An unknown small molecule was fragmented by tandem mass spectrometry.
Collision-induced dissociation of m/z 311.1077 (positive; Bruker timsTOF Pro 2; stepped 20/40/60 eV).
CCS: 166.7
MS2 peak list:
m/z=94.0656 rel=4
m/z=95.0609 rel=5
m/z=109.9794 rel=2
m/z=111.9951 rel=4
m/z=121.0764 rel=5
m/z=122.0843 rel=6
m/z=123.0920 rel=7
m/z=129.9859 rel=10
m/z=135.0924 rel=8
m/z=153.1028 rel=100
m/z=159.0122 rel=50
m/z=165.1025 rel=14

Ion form [M+H]+; neutral M computed as 311.1077 - 1.0073 = 310.1004.
formula_candidates=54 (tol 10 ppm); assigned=C14H16ClFN4O; error=+2.4 ppm; rdbe=8
Product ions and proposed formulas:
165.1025 C9H13N2O+, loss of C5H4ClFN2
159.0122 C6H5ClFN2+, loss of C8H12N2O
153.1028 C8H13N2O+, loss of C6H4ClFN2
129.9859 C5H2ClFN+, loss of C9H15N3O
123.0920 C7H11N2+, loss of C7H6ClFN2O
122.0843 C7H10N2+, loss of C7H7ClFN2O
121.0764 C7H9N2+, loss of C7H8ClFN2O
111.9951 C5H3ClN+, loss of C9H14FN3O
95.0609 C5H7N2+, loss of C9H10ClFN2O
The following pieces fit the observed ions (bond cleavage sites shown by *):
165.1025 *CC1CCOC1c1cnn(C)c1
159.0122 *CNc1ncc(Cl)cc1F
153.1028 *C1CCOC1c1cnn(C)c1
129.9859 *c1ncc(Cl)cc1F
Verdict: Clc1cnc(NCC2CCOC2c2cnn(C)c2)c(F)c1 (formula C14H16ClFN4O).
